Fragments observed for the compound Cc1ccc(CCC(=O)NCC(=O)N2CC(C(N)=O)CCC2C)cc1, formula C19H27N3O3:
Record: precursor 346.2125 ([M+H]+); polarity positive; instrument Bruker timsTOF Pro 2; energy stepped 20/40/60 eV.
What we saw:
98.0973	19	C6H12N+
105.0708	23	C8H9+
114.0922	14	C6H12NO+
119.0866	17	C9H11+
126.0922	27	C7H12NO+
143.1188	100	C7H15N2O+
147.0812	14	C10H11O+
200.1401	12	C9H18N3O2+
Collision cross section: 177.2
